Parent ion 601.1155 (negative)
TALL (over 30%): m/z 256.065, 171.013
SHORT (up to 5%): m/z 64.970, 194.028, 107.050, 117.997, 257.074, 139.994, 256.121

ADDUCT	[2M-H]-
FORMULA	C12H15NO6S
SMILES	COc1ccc(S(=O)(=O)N2CC(C(=O)O)C2)c(OC)c1
INSTRUMENT	Bruker timsTOF Pro 2
COLLISION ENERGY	60 eV
CCS	222.4
